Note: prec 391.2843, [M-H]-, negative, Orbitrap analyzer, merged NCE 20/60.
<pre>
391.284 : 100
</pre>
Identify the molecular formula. C24H40O4.
